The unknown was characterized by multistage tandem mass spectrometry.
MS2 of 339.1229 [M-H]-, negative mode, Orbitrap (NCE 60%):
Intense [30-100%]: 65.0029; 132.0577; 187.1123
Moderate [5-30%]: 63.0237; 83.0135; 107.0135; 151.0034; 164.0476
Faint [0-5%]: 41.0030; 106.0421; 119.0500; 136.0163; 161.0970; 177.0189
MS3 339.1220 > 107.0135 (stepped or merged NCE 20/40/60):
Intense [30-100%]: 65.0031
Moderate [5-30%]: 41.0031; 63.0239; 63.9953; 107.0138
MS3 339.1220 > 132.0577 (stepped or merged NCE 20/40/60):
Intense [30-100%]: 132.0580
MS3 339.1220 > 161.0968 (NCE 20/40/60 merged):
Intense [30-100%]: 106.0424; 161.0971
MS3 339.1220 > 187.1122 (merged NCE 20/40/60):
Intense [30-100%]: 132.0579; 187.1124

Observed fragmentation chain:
C20H19O5- -(C14H16O3)-> C6H3O2-
C20H19O5- -(C11H11O4)-> C9H8O-
C20H19O5- -(C9H6O4)-> C11H13O-
C20H19O5- -(C7H4O4)-> C13H15O-
{"formula": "C20H20O5", "class": "Flavans", "smiles": "CC(C)=CCc1cc(C2CC(=O)c3c(O)cc(O)cc3O2)ccc1O", "name": "Licoflavanone"}
